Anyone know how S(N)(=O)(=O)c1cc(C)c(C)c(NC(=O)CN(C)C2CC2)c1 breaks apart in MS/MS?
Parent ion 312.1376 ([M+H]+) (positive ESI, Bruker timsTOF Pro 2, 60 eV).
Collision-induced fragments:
strong (>30%): 84.081 [C5H10N+]
medium (5-30%): 91.055 117.057 [C8H7N+] 130.065 [C9H8N+] 132.081 [C9H10N+] 133.088 144.081 [C10H10N+]
